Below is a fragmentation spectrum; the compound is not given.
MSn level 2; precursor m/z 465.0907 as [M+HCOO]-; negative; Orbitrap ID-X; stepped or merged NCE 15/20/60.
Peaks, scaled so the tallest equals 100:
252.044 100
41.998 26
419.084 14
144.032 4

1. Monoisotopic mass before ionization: 420.0926
2. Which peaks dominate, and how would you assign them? 419.084 C18H19N4O4S2-; 252.044 C10H10N3O3S-; 41.998 CNO-
3. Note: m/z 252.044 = C10H10N3O3S-
4. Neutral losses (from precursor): CH2O2 (formic acid from the adduct) to 419.084
5. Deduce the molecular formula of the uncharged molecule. C18H20N4O4S2
6. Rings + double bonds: 11
7. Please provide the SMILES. CCC(NC(=O)c1nnc(-c2ccc(S(=O)(=O)N(C)C)cc2)o1)c1cccs1
8. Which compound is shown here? 5-[4-(DIMETHYLSULFAMOYL)PHENYL]-N-[1-(THIOPHEN-2-YL)PROPYL]-1,3,4-OXADIAZOLE-2-CARBOXAMIDE
